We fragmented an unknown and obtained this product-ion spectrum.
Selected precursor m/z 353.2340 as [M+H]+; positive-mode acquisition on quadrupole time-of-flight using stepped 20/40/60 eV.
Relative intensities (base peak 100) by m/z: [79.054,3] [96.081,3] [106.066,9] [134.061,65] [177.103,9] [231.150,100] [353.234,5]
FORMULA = C21H28N4O
NAME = 3-[(4-{methyl[(pyridin-2-yl)methyl]amino}azepan-1-yl)methyl]benzamide
SMILES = CN(Cc1ccccn1)C1CCCN(Cc2cccc(C(N)=O)c2)CC1
